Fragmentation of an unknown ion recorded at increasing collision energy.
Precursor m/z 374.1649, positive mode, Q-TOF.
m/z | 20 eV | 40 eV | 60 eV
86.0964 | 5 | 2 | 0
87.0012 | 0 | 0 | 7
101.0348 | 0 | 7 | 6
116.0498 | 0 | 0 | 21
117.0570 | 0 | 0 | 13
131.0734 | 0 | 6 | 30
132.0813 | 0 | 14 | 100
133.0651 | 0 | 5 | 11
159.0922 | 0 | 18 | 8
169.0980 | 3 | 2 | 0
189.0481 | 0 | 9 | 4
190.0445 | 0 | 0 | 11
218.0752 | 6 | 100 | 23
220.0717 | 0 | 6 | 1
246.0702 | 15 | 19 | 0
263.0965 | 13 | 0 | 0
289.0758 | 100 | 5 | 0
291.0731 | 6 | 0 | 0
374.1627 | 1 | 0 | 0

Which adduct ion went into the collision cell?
[M+H]+
Formula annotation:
C18H23N5O2S
So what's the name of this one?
1-cyclopentyl-3-(2-{[5-(4-ethylphenyl)-4H-1,2,4-triazol-3-yl]sulfanyl}acetyl)urea
Compound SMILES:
c1(-c2ccc(CC)cc2)nnc(SCC(=O)NC(=O)NC2CCCC2)[nH]1
